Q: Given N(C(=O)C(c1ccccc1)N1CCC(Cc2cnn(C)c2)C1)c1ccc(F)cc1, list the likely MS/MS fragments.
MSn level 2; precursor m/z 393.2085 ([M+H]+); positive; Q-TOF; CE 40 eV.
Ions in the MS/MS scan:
91.055:7 / 95.061:8 / 122.041:4 C7H5FN+ / 135.092:11 / 149.108:4 / 150.035:20 C8H5FNO+ / 166.134:10 C9H16N3+ / 200.088:25 C13H11FN+ / 228.082:2 C14H11FNO+ / 254.166:100
Collision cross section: 194.2
